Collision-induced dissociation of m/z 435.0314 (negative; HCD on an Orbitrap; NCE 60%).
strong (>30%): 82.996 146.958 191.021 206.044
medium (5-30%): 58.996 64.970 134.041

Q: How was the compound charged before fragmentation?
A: [M-H]-
Q: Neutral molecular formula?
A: C19H17FN2O3S3
Q: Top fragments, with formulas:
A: 146.958 C4H3O2S2-, 82.996 C4H3S-, 64.970 HO2S-
Q: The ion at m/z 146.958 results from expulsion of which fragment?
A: C15H13FN2OS
Q: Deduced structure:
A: CSc1cccc(NC(=O)c2sccc2S(=O)(=O)N(C)c2ccc(F)cc2)c1
